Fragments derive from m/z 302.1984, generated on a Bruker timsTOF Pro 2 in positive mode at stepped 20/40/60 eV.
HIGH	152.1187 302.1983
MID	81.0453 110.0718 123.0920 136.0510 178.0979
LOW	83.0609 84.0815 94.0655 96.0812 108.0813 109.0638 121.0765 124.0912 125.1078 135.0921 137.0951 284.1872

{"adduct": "[M+H]+", "formula": "C16H23N5O", "smiles": "CC(C)n1ccc(CC(=O)Nc2c3c(nn2C)CCCC3)n1"}
